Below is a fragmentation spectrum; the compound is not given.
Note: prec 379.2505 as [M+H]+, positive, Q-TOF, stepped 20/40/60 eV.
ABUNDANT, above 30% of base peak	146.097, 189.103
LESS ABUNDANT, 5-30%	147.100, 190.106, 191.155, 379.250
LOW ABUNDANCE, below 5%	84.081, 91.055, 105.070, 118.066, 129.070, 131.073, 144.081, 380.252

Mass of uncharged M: 378.2420
Looking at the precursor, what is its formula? C23H31N4O+
Can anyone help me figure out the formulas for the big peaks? 191.155 C12H19N2+, 189.103 C11H13N2O+, 146.097 C10H12N+
Calculated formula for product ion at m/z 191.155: C12H19N2+
The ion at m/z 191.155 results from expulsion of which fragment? C11H12N2O
Diagnostic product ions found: 84.081 = tetrahydropyridinium (piperidine type)
Which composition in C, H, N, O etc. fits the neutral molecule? C23H30N4O
Rings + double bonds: 11
Functional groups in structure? aniline nitrogen, urea, benzene ring, pyridine, piperidine
Compound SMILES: Cc1cccc(NC2CCN(C(=O)NCc3ccc4c(n3)CCCC4)CC2)c1
